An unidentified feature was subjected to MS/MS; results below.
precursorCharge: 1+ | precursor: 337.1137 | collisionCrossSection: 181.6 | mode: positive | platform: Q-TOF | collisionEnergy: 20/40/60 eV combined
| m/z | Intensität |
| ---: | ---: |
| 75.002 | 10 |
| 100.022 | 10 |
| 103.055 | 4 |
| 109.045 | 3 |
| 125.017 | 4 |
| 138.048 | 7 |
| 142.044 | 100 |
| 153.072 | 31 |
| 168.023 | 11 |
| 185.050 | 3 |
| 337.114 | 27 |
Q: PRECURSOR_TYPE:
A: [M+H]+
Q: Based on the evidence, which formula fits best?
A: C15H17FN4O2S
Q: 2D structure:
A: COc1ccc(C(C)NC(=O)Nc2nnc(C3CC3)s2)cc1F
